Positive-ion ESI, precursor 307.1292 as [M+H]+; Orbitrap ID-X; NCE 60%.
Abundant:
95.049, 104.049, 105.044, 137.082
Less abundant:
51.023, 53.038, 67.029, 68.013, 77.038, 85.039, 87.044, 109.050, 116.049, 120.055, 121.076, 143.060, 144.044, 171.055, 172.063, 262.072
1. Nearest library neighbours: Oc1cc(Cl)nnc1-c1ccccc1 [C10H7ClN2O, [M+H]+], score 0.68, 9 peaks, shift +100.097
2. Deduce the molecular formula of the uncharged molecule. C16H14N6O
3. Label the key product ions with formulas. 171.055 C10H7N2O+, 137.082 C6H9N4+, 109.050 C4H5N4+, 105.044 C6H5N2+, 95.049 C6H7O+
4. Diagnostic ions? 77.038 = phenyl
5. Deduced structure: CCc1nn(-c2cc(Oc3ccccc3)ncn2)c(N)c1C#N
